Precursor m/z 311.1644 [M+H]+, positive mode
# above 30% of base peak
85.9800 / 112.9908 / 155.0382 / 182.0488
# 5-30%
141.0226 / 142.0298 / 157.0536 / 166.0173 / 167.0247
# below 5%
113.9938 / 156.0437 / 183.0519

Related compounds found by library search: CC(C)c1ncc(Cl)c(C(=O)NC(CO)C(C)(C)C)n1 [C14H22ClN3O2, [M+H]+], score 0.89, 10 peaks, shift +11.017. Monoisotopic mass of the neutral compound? 310.1560. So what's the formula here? C15H23ClN4O. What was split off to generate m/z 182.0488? C7H15NO. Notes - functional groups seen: amide, tertiary amine, piperazine, pyrimidine, aryl chloride. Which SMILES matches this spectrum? N1(C(=O)c2nc(C(C)C)ncc2Cl)CCN(C(C)C)CC1. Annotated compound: 5-chloro-2-(propan-2-yl)-4-[4-(propan-2-yl)piperazine-1-carbonyl]pyrimidine. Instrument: Bruker timsTOF Pro 2. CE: 60 eV.
